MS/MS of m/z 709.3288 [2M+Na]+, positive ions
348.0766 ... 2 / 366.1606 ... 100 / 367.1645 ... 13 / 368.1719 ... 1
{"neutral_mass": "343.1696", "formula": "C19H22FN3O2", "instrument": "Bruker timsTOF Pro 2", "collision_energy": "40 eV", "ccs": "241.4"}
